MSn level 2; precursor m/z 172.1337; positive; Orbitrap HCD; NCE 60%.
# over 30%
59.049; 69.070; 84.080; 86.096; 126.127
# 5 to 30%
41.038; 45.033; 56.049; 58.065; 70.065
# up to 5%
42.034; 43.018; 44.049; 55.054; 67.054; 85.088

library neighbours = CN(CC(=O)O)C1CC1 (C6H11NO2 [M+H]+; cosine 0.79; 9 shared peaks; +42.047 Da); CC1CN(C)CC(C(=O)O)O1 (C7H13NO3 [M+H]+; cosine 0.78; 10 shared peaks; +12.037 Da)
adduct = [M+H]+
neutral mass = 171.1259
candidate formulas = C9H17NO2 (+2.9 ppm)
formula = C9H17NO2
fragments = 126.127 C8H16N+; 86.096 C5H12N+; 84.080 C5H10N+
diagnostic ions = 84.080 = tetrahydropyridinium (piperidine type)
class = Organic acids and derivatives / Carboxylic acids and derivatives
groups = carboxylic acid; tertiary amine; piperidine
smiles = CC(C)(C(=O)O)N1CCCCC1
